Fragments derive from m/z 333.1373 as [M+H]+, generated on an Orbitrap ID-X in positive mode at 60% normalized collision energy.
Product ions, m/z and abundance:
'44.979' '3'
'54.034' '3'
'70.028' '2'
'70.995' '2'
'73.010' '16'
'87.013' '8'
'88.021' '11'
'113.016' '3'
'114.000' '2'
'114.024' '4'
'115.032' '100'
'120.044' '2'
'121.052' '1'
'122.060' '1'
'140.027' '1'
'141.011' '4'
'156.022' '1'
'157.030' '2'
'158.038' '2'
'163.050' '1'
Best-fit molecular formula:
C16H20N4O2S
Candidate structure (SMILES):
CCCCOc1ccc(C=NNC(=O)c2sc(N)nc2C)cc1
